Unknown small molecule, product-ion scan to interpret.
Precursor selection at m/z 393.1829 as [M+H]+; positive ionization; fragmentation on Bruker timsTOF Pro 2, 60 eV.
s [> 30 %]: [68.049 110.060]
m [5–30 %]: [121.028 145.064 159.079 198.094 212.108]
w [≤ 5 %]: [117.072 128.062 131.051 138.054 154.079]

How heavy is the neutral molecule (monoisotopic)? 392.1736. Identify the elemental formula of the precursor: C23H25N2O4+. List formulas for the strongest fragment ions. 212.108 C14H14NO+; 159.079 C11H11O+; 145.064 C10H9O+; 121.028 C7H5O2+; 110.060 C6H8NO+; 68.049 C4H6N+. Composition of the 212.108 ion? C14H14NO+. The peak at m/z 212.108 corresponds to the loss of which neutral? C9H11NO3. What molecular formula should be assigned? C23H24N2O4. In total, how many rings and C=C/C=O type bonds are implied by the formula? 13. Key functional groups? amide, benzene ring. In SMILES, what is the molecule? Cc1cccc2c1OCCC2NC(=O)c1ccccc1OCc1c(C)noc1C.
